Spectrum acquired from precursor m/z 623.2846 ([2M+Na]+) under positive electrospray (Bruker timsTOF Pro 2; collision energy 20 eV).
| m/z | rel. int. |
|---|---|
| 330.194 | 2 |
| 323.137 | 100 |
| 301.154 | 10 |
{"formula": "C17H20N2O3", "fragments": "323.137 C17H20N2NaO3+"}
